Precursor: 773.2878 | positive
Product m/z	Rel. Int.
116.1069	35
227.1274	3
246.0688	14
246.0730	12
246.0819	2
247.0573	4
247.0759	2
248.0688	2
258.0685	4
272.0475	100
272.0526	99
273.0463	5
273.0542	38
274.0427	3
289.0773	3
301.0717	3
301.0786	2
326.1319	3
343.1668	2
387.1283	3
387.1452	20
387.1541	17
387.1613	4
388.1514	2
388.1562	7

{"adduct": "[2M+H]+", "formula": "C19H22N4O3S", "rdbe": "11", "smiles": "CCC1(CNC(=O)Nc2nc(-c3ccc4c(c3)CCC(=O)N4)cs2)COC1", "instrument": "Bruker timsTOF Pro 2", "collision_energy": "60 eV"}
